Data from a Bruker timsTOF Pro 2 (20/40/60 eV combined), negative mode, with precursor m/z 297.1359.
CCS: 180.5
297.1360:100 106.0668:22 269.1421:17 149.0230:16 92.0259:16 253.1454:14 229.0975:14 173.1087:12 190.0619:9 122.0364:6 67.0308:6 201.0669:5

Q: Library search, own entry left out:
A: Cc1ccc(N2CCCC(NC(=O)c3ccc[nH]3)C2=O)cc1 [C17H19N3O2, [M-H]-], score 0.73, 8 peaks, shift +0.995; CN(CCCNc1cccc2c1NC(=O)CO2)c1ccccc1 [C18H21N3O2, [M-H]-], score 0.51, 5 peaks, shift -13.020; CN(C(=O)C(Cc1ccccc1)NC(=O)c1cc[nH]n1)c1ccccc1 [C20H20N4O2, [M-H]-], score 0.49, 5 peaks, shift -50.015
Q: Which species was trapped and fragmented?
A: [M-H]-
Q: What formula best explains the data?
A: C16H18N4O2
Q: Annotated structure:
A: Cc1ccc(N2CCCC(NC(=O)c3cc[nH]n3)C2=O)cc1
